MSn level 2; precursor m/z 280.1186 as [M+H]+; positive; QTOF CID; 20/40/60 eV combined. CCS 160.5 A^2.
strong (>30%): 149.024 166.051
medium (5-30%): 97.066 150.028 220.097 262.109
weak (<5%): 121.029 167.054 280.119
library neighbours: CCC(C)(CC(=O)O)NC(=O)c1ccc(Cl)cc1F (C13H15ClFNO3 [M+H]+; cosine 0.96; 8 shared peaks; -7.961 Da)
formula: C14H17NO5
fragments: 262.109 C14H16NO4+; 220.097 C12H14NO3+; 166.051 C8H8NO3+; 149.024 C8H5O3+; 97.066 C6H9O+
neutral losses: H2O (water) to 262.109; C2H4O2 (acetic acid) to 220.097
smiles: CCC(C)(CC(=O)O)NC(=O)c1cccc2c1OCO2
